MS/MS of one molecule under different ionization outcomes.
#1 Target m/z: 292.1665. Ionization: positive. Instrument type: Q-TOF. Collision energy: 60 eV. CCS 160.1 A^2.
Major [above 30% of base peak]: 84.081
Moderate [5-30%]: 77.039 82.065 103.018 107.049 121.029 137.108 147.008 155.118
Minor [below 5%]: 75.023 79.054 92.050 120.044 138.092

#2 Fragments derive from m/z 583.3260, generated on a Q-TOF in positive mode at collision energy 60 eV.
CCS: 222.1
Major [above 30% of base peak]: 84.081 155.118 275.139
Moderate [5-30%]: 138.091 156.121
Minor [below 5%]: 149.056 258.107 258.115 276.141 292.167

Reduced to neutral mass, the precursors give 291.1592 from 292.1665 as [M+H]+; 291.1594 from 583.3260 as [2M+H]+.
FORMULA: C15H21N3O3
FRAGMENTS: from the [2M+H]+ precursor, 292.167 C15H22N3O3+, 275.139 C15H19N2O3+, 155.118 C8H15N2O+, 138.091 C8H12NO+, 84.081 C5H10N+
SMILES: C(CC(=O)N1CCCC(N)C1)Oc1ccc(C(N)=O)cc1
NAME: 4-[3-(3-aminopiperidin-1-yl)-3-oxopropoxy]benzamide
